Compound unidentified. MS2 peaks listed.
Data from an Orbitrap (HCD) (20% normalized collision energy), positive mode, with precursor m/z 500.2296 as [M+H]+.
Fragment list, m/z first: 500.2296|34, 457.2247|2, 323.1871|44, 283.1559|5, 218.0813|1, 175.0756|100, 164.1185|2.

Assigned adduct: [M+H]+. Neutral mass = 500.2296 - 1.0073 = 499.2223 Da.
Note: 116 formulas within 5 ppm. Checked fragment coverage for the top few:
C20H31ClFN9O3 +0.2 ppm, 100%
C19H31FN9O4P +0.5 ppm, 100%
C28H29N5O4 +0.7 ppm, 100%
C25H30FN5O5 -1.5 ppm, 100%
Coverage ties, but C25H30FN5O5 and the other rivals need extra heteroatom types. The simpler C28H29N5O4 is right (+0.7 ppm; RDBE 17).
Fragment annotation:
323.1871 C19H23N4O+, loss of C9H7NO3
283.1559 C16H19N4O+, loss of C12H11NO3
175.0756 C11H11O2+, loss of C17H19N5O2
Cleavage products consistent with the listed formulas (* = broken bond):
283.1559 *N(*)c1cccc(C(=O)N2CCN(c3ccccn3)CC2)c1
175.0756 *C1CC(*)(C)Oc2c(OC)cccc21
The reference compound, COc1cccc2c1OC1(C)CC2NC(=O)N1c1cccc(C(=O)N2CCN(c3ccccn3)CC2)c1, has the formula C28H29N5O4.
